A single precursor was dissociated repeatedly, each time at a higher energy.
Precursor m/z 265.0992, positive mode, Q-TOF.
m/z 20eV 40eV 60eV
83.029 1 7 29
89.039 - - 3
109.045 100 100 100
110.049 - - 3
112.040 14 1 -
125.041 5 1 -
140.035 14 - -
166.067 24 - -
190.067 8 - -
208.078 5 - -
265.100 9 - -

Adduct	[M+H]+
Formula	C13H13FN2O3
Smiles	Cc1cc(OCC(=O)NCc2ccccc2F)no1
